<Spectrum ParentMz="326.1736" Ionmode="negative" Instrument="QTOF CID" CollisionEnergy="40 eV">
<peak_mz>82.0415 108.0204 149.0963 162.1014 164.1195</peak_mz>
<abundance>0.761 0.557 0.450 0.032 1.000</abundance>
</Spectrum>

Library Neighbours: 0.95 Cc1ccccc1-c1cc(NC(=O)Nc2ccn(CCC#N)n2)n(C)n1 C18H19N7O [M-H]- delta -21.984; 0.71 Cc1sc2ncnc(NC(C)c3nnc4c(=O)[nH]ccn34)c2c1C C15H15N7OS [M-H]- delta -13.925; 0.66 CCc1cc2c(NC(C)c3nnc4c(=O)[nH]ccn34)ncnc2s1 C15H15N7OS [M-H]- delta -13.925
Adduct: [M-H]-
Formula: C16H21N7O
Precursor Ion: C16H20N7O-
Fragments: 164.1195 C9H14N3-; 108.0204 C4H2N3O-; 82.0415 C3H4N3-
Smiles: Cn1nc(C2CCCC2)cc1NC(=O)Nc1ccn(CCC#N)n1
Name: 1-[1-(2-cyanoethyl)-1H-pyrazol-3-yl]-3-(3-cyclopentyl-1-methyl-1H-pyrazol-5-yl)urea
